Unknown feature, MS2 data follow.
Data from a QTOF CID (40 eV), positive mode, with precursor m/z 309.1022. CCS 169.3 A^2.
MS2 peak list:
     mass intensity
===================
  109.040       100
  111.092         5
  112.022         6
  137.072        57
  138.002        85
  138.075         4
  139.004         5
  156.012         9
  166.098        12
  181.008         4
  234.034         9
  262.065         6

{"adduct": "[M+H]+", "precursor_ion": "C13H17N4O3S+", "formula": "C13H16N4O3S", "smiles": "n1c(C)cc(C(=O)NCCc2nc(C(=O)O)cs2)n1CC"}
